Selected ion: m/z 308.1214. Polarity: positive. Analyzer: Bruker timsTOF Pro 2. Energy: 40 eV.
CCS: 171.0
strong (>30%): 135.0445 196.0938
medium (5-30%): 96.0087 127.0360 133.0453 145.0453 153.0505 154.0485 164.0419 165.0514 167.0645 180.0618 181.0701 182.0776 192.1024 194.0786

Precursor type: [M+H]+. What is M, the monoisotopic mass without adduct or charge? 307.1132. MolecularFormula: C15H15F2N3O2. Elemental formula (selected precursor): C15H16F2N3O2+. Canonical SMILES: CN1CCC(NC(=O)c2ccon2)C1c1ccc(F)c(F)c1.
